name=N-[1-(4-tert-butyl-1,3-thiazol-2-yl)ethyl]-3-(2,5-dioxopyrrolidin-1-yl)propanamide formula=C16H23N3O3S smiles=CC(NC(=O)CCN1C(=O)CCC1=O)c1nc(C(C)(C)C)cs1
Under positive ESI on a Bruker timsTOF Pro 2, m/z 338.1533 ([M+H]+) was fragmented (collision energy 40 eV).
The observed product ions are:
intermediate, 5 to 30%: 152.053 153.061 154.054
dominant, over 30%: 168.085
